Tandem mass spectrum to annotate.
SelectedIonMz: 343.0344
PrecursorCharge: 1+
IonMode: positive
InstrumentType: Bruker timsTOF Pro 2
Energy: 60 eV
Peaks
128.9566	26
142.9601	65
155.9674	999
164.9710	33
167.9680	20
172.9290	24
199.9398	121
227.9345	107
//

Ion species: [M+H]+. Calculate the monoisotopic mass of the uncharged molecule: 342.0263. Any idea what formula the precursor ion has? C14H16ClN2O2S2+. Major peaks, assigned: 227.9345 C8H3ClNOS2+, 199.9398 C7H3ClNS2+. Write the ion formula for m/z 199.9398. C7H3ClNS2+. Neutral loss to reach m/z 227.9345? C6H13NO. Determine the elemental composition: C14H15ClN2O2S2. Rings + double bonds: 8. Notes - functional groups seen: amide, methoxy, piperidine, thiophene, thiazole, aryl chloride. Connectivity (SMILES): COC1CCN(C(=O)c2csc(-c3ccc(Cl)s3)n2)CC1. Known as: 1-[2-(5-chlorothiophen-2-yl)-1,3-thiazole-4-carbonyl]-4-methoxypiperidine.
